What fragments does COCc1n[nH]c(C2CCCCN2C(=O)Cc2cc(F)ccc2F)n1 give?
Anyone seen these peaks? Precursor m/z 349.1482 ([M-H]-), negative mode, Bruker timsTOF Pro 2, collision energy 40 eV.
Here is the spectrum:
+++, above 30% of base peak: m/z 195.125
++, 5-30%: m/z 163.099
Collision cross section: 183.7
